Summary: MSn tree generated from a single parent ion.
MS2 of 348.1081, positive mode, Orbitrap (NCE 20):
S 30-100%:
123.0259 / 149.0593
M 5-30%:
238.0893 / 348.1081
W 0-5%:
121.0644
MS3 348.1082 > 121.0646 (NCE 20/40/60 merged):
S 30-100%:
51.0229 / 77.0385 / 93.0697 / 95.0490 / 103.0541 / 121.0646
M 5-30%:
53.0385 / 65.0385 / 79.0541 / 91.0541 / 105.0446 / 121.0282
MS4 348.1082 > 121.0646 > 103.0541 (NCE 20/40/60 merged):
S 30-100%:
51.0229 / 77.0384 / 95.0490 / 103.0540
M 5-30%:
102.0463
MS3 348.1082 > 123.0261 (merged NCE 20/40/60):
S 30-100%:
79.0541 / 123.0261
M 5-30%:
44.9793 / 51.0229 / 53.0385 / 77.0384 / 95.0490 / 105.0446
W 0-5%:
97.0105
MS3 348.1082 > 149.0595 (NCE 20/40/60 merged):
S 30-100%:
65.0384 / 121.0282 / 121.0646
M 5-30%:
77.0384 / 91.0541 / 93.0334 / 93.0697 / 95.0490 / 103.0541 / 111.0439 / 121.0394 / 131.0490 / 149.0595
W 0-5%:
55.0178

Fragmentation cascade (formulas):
C18H22NO2S2+ -(C10H13NOS2)-> C8H9O+ -(H2O)-> C8H7+
C18H22NO2S2+ -(C11H15NO2S)-> C7H7S+
C18H22NO2S2+ -(C9H13NS2)-> C9H9O2+
1. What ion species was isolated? [M+H]+
2. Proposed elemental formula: C18H21NO2S2
3. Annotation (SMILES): CCOc1ccccc1C(=O)N1CCSC(c2cccs2)CC1
